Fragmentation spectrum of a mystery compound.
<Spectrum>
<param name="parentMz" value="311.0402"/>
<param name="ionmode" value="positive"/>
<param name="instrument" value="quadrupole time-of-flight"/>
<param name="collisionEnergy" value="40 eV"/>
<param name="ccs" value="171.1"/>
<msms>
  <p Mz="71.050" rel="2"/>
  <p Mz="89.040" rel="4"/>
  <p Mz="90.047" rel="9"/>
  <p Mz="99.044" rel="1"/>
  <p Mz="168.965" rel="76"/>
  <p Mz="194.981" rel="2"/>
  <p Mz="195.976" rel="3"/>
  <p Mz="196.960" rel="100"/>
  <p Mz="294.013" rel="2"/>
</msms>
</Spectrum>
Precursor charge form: [M+H]+
Which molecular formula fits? C13H15BrN2O2
Assigned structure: Cc1cc(Br)cc(C(=O)NC2CCC(=O)NC2)c1
